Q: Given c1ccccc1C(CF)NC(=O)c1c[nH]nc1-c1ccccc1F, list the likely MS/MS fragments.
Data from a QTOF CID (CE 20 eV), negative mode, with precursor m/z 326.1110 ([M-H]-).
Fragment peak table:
```
306.1056 (rel. int. 1.00) (C18H13FN3O-)
286.0999 (rel. int. 0.16) (C18H12N3O-)
326.1124 (rel. int. 0.12) (C18H14F2N3O-)
276.0954 (rel. int. 0.10)
161.0520 (rel. int. 0.08) (C9H6FN2-)
256.0887 (rel. int. 0.06)
```
